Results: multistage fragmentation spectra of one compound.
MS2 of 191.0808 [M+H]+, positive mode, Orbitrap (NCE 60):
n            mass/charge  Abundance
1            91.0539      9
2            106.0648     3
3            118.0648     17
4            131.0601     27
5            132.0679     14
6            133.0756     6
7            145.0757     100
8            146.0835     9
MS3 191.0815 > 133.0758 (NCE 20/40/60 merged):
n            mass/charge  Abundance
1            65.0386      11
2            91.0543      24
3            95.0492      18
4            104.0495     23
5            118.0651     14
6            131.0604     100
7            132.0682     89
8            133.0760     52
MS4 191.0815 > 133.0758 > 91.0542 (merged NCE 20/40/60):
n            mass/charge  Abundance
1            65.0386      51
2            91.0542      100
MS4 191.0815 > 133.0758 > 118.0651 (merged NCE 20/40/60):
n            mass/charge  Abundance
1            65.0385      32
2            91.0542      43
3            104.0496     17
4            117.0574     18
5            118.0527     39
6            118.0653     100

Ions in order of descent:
C10H11N2O2+ -(C2H2O2)-> C8H9N2+ -(CH2N2)-> C7H7+
C10H11N2O2+ -(C2H2O2)-> C8H9N2+ -(HN)-> C8H8N+
Q: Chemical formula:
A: C10H10N2O2
Q: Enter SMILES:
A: Cc1ccc2c(c1)ncn2CC(=O)O
